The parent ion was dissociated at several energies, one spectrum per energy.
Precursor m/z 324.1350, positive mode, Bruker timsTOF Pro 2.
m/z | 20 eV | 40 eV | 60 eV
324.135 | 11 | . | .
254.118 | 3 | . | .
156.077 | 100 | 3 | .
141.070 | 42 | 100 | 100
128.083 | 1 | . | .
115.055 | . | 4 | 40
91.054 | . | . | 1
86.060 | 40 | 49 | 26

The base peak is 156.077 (C6H10N3O2+) when the collision energy is low and 141.070 (C11H9+) when it is high.
Q: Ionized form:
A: [M+H]+
Q: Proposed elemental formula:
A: C18H17N3O3
Q: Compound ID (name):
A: 2-(naphthalen-2-yl)-1-[3-(1,2,4-oxadiazol-3-yl)morpholin-4-yl]ethan-1-one
Q: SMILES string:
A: O=C(Cc1ccc2ccccc2c1)N1CCOCC1c1ncon1
